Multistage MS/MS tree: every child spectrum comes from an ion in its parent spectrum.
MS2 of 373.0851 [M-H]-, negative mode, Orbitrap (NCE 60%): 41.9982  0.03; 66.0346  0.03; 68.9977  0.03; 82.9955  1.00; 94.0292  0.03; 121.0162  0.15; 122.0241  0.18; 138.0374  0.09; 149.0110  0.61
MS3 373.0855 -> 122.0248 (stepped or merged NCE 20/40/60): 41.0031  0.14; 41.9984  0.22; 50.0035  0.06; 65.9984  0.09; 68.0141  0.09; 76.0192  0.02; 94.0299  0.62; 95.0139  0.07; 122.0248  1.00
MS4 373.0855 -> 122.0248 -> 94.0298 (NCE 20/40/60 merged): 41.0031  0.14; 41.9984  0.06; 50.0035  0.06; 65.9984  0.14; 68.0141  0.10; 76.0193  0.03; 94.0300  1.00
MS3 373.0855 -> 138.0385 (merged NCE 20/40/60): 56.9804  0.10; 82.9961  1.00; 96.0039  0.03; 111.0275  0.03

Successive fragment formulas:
C18H17N2O5S- -(C12H13NO3S)-> C6H4NO2- -(CO)-> C5H4NO-
C18H17N2O5S- -(C11H9NO5)-> C7H8NS-
1. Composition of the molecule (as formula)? C18H18N2O5S
2. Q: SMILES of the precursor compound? O=C(Nc1ccc2c(c1)OCCO2)C1COCC(=O)N1Cc1cccs1
